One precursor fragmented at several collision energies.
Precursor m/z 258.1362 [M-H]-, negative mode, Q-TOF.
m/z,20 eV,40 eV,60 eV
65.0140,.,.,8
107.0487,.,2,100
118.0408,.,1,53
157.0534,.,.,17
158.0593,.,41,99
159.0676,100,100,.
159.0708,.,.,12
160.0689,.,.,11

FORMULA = C13H17N5O
SMILES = CC(C)CNC(=O)Nc1ccc(-n2cccn2)nc1
